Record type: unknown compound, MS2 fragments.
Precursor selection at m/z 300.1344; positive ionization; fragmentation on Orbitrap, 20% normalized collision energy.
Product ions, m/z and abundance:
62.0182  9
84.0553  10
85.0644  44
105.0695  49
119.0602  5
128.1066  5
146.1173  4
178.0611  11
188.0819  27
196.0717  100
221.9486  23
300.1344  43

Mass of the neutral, [M+H]+ basis: 300.1344 - 1.0073 = 299.1271 Da
Tolerance 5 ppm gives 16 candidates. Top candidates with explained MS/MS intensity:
C16H17N3O3 +0.4 ppm, 89%
C8H19ClFN7O2 -0.5 ppm, 67%
C9H17N9OS -1.9 ppm, 81%
C9H23ClN5O2P -2.2 ppm, 67%
C13H18FN3O4 -3.4 ppm, 79%
The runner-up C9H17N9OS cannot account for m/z 188.0819, which C16H17N3O3 explains as C10H10N3O+.
In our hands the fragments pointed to C16H17N3O3: +0.4 ppm, RDBE 10.
The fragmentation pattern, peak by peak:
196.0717 C8H10N3O3+, loss of C8H8
188.0819 C10H10N3O+, loss of C6H8O2
178.0611 C8H8N3O2+, loss of C8H10O
105.0695 C8H9+, loss of C8H9N3O3
84.0553 C3H6N3+, loss of C13H12O3
Annotation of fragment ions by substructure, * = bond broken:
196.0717 *n1ccc(NC(=O)C2(C(=O)O)CC2)n1
178.0611 *C(=O)C1(C(=O)Nc2ccn(*)n2)CC1
105.0695 *C(C)c1ccccc1
84.0553 *Nc1ccn(*)n1
Assigned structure CC(c1ccccc1)n1ccc(NC(=O)C2(C(=O)O)CC2)n1; molecular formula C16H17N3O3.
